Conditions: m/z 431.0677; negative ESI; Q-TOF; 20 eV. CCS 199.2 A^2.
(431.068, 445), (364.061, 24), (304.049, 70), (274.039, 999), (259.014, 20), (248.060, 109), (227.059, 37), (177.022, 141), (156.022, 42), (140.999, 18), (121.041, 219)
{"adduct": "[M-H]-", "candidate_formulas": "C22H8F4N6 (+0.7 ppm), C20H18Cl2N4O3 (-1.4 ppm), C20H13N6O4P (+3.2 ppm), C17H14F5N4O2P (-5.7 ppm), C15H23ClF6OS2 (-7.7 ppm); 332 CHNOPSFCl formulas within 10 ppm", "formula": "C20H18Cl2N4O3", "smiles": "COc1ccc(Cl)cc1NC(=O)CN(C)C(=O)c1cnn(-c2cccc(Cl)c2)c1"}
